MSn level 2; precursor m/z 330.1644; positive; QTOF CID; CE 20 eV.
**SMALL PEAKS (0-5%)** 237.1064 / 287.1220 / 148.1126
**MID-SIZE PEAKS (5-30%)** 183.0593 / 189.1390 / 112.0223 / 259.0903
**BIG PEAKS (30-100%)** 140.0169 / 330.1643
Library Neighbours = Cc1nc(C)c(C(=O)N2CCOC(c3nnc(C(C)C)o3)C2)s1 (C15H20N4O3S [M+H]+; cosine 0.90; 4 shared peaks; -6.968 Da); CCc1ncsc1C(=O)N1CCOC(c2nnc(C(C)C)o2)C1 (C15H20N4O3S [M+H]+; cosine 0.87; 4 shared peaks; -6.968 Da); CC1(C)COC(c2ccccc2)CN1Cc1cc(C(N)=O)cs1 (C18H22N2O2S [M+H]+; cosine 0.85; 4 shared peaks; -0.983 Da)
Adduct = [M+H]+
Candidate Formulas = C15H24FN3O2S (-0.6 ppm), C9H24ClN7O4 (-2.1 ppm), C18H23N3OS (+2.9 ppm), C10H19N9O4 (+3.4 ppm), C13H23F4N3S (+6.8 ppm); 40 CHNOPSFCl formulas within 10 ppm
Formula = C18H23N3OS
Fragments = 259.0903 C14H15N2OS+, 237.1064 C12H17N2OS+, 189.1390 C12H17N2+, 183.0593 C8H11N2OS+, 140.0169 C6H6NOS+, 112.0223 C5H6NS+
Smiles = CCc1ncc(C(=O)N2CCN(c3ccccc3)CC2CC)s1
